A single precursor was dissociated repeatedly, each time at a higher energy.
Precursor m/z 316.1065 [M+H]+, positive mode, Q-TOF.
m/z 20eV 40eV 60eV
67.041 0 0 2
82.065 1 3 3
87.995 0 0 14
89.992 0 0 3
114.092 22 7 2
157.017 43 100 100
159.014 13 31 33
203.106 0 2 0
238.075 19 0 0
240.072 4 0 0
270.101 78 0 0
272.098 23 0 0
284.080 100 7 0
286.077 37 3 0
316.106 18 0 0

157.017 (C6H6ClN2O+) becomes the base peak at high energy, while 284.080 (C12H15ClN3O3+) holds that role at low energy.
Assign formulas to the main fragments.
284.080 C12H15ClN3O3+; 270.101 C12H17ClN3O2+; 238.075 C11H13ClN3O+; 157.017 C6H6ClN2O+; 114.092 C6H12NO+
Proposed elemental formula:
C13H18ClN3O4
Can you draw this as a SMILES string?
COCC1(C(=O)O)CCCN1C(=O)c1nn(C)c(C)c1Cl
